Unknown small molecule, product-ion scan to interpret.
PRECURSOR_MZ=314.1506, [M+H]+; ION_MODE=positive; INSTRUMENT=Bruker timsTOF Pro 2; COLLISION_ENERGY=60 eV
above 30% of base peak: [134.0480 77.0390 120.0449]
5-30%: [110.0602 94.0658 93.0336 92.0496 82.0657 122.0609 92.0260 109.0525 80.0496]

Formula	C17H19N3O3
Smiles	CCc1noc(CC)c1Cc1nc(-c2ccccc2OC)no1
